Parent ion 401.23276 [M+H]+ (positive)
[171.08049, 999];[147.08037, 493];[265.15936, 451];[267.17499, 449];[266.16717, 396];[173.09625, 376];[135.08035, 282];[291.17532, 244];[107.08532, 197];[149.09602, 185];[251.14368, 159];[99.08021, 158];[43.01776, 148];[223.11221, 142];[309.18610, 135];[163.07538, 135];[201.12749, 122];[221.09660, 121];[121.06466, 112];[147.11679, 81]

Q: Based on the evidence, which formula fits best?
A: C24H32O5
Q: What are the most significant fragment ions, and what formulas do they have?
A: 267.17499 C19H23O+, 266.16717 C19H22O+, 265.15936 C19H21O+, 171.08049 C12H11O+, 147.08037 C10H11O+
Q: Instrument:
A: Orbitrap ID-X
Q: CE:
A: NCE 30%
